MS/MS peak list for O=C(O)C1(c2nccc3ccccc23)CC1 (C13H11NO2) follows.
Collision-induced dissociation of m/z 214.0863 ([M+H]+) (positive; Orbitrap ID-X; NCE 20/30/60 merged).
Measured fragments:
**s (> 30 %)** 167.073, 168.081, 196.076, 214.086
**m (5–30 %)** 166.065
**w (≤ 5 %)** 128.049, 141.070, 154.065
